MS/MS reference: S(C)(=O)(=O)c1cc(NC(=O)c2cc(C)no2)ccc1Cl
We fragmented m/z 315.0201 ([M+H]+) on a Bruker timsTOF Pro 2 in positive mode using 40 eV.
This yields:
strong (>30%): 203.989 [C7H7ClNO2S+] 82.030 [C4H4NO+]
medium (5-30%): 125.004 110.024 [C5H4NO2+] 84.045 [C4H6NO+] 138.011 [C7H5ClN+]
weak (<5%): 123.995 [C6H3ClN+] 139.017 128.003 171.975 [C7H5ClOS+] 208.041 160.971 215.988 [C8H7ClNO2S+] 179.039 142.990
